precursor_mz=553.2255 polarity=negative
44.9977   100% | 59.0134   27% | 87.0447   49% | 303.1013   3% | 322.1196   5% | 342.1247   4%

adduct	[M+HCOO]-
neutral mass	508.2273
formula	C27H34F2O7
diagnostic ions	59.0134 = acetate or sugar cross-ring ion
name	difluprednate
smiles	C1C(F)C2=CC(=O)C=CC2(C)C2(F)C(O)CC3(C)C(CCC3(OC(=O)CCC)C(=O)COC(C)=O)C12
instrument	Orbitrap ID-X
collision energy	NCE 60
